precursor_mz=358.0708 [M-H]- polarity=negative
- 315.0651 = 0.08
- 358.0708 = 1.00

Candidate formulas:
C16H14ClN5O3 (-1.2 ppm), C15H18ClNO7 (+2.5 ppm), C13H14F5NO5 (-3.2 ppm); 57 CHNOPSFCl formulas within 5 ppm
Molecular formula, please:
C16H14ClN5O3
Please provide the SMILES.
NC(=O)c1ccc(NC(=O)c2ccc(Cl)c(N3CCNC3=O)c2)cn1
Which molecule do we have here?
5-[4-chloro-3-(2-oxoimidazolidin-1-yl)benzamido]pyridine-2-carboxamide
Instrument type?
Orbitrap ID-X
Which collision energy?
NCE 20
